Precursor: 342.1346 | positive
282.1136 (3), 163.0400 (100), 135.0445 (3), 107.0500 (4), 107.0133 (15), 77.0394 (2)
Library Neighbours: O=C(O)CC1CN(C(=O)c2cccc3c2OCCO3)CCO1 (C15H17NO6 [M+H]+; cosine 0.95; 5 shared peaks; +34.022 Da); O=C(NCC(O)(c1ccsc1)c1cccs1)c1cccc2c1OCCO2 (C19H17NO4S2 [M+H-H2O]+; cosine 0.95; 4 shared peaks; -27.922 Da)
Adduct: [M+H]+
Formula: C19H19NO5
Smiles: c1cccc(C(C(=O)OC)N(C)C(=O)c2cccc3c2OCCO3)c1
Instrument: Bruker timsTOF Pro 2
Collision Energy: 20/40/60 eV combined
